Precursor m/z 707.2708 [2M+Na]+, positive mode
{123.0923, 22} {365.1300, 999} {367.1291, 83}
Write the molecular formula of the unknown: C19H22N2O2S
Structure, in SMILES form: c1cc(CSCC(=O)NCC(=O)N2CCCC2)c2ccccc2c1
Which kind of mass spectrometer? Bruker timsTOF Pro 2
Collision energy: 20/40/60 eV combined
Collision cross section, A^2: 261.1
